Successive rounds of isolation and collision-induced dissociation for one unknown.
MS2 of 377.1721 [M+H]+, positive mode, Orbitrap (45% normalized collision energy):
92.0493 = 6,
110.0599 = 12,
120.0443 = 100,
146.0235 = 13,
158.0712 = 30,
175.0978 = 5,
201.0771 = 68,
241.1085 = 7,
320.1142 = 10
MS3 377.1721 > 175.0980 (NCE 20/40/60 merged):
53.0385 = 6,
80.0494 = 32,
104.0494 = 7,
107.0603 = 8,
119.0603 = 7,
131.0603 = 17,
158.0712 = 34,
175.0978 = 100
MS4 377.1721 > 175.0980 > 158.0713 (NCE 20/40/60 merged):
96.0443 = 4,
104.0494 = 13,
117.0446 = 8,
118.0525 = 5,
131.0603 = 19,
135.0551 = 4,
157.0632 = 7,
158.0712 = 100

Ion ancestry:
C20H21N6O2+ -(C11H10N2O2)-> C9H11N4+ -(H3N)-> C9H8N3+
formula: C20H20N6O2
smiles: O=C(NCc1cccnc1-n1ccnc1)Nc1cccc(C(=O)NC2CC2)c1
